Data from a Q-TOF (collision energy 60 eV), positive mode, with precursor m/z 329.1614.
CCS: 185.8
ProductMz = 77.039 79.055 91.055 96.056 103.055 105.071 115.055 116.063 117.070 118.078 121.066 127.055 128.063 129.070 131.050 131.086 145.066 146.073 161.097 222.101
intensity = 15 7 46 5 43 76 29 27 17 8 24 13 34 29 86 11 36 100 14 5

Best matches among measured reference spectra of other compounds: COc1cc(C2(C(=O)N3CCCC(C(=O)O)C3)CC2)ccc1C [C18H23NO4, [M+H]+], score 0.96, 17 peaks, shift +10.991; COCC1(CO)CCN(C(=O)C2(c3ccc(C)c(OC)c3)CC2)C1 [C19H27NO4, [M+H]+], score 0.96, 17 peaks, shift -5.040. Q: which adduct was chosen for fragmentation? [M+H]+. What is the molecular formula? C17H20N4O3. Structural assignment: COc1cc(C2(C(=O)Nc3ccn(CC(N)=O)n3)CC2)ccc1C.
